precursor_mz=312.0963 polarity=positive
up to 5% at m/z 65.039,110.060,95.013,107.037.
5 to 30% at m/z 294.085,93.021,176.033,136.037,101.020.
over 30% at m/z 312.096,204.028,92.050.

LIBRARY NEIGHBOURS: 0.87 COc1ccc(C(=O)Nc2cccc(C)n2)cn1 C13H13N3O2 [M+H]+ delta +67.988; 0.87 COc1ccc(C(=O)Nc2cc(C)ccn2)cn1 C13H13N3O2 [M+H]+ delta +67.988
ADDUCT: [M+H]+
CANDIDATE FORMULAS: C10H18ClN3O6 (+2.0 ppm), C14H12F3N3O2 (+2.8 ppm), C9H18F4NO4P (-6.2 ppm); 50 CHNOPSFCl formulas within 10 ppm
FORMULA: C14H12F3N3O2
PRECURSOR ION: C14H13F3N3O2+
FRAGMENTS: 294.085 C14H11F3N3O+, 204.028 C8H5F3NO2+, 92.050 C6H6N+
NEUTRAL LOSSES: H2O (water) to 294.085
SMILES: Cc1cccc(NC(=O)c2ccc(OCC(F)(F)F)nc2)n1
INSTRUMENT: Bruker timsTOF Pro 2
COLLISION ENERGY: 20/40/60 eV combined
CCS: 171.4
